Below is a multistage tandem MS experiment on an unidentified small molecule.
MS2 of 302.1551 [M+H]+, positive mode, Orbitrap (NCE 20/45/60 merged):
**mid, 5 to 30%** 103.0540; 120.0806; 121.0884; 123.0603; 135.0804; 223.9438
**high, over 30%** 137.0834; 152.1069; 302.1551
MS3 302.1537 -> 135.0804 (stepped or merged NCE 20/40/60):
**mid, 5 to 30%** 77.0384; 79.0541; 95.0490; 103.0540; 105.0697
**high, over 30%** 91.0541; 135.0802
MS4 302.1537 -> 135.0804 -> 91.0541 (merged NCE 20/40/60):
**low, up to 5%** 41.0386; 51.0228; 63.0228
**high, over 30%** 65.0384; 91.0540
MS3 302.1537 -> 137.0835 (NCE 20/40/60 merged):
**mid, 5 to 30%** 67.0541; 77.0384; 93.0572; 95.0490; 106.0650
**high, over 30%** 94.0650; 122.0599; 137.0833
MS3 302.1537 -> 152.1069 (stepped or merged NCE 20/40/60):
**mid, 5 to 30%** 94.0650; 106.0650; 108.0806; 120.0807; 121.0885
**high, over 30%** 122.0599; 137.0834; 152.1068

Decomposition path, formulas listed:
C18H21FNO2+ -(C9H10FNO)-> C9H11O+ -(C2H4O)-> C7H7+
C18H21FNO2+ -(C10H10FO)-> C8H11NO+
C18H21FNO2+ -(C9H7FO)-> C9H14NO+
{"formula": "C18H20FNO2", "smiles": "COc1c(C)cc(NC(=O)CCc2ccccc2F)cc1C"}
